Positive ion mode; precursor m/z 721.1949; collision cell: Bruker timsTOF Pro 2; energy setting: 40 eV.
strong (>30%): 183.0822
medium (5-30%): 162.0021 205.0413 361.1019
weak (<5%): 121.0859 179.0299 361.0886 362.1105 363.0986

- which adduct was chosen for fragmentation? [2M+H]+
- What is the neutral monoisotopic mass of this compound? 360.0944
- Which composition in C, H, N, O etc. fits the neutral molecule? C18H17FN2O3S
- Functional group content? amide, methoxy, benzene ring, thiazole, aryl fluoride
- Structure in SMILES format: COc1cc(F)c(C(C)NC(=O)c2ccc3ncsc3c2)cc1OC
- Which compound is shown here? N-[1-(2-fluoro-4,5-dimethoxyphenyl)ethyl]-1,3-benzothiazole-6-carboxamide
